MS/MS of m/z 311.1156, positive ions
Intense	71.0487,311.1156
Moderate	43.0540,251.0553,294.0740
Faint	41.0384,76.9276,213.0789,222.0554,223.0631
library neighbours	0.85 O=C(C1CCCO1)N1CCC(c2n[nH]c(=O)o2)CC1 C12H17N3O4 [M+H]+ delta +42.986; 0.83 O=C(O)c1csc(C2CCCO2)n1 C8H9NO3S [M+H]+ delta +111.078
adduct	[M+H]+
formula	C15H19ClN2O3
fragments	294.0740 C14H15ClN2O3+, 71.0487 C4H7O+, 43.0540 C3H7+
smiles	O=C(Nc1ccc(Cl)cc1N1CCOCC1)C1CCCO1
instrument	Orbitrap ID-X
collision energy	stepped or merged NCE 20/45/60
